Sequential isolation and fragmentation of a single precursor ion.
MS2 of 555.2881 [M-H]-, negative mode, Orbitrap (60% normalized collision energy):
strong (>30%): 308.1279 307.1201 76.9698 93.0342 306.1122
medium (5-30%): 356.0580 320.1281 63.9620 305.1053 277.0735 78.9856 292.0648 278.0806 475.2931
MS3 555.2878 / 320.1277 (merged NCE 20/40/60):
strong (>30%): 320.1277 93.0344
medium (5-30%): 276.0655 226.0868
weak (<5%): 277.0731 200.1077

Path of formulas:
C31H43N2O5S-, minus C11H25NO2S gives C20H18NO3-
Formula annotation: C31H44N2O5S. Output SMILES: CCCCc1oc2ccc(NS(C)(=O)=O)cc2c1C(=O)c1ccc(OCCCN(CCCC)CCCC)cc1. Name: Dronedarone.
